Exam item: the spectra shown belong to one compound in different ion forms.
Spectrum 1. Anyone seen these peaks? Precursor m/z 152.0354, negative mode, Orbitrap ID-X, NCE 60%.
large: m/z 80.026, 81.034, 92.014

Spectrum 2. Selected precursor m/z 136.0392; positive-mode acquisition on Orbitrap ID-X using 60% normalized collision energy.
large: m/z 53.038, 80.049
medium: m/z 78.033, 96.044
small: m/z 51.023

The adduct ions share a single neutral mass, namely 153.0427 from 152.0354 as [M-H]-; 153.0425 from 136.0392 as [M+H-H2O]+.
Molecular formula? C7H7NO3. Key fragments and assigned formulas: from the [M+H-H2O]+ precursor, 96.044 C5H6NO+; 80.049 C5H6N+; 78.033 C5H4N+. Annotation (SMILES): c1cccc(=O)n1CC(=O)O.
